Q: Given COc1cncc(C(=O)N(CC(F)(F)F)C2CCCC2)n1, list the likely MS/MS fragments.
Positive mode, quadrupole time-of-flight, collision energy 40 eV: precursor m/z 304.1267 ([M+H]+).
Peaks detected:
83.0604|18% "C4H7N2+";97.0403|8%;109.0400|59% "C5H5N2O+";111.0555|64% "C5H7N2O+";166.0844|11% "C7H11F3N+";208.0700|30% "C7H9F3N3O+";236.0651|100% "C8H9F3N3O2+"
CCS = 167.3
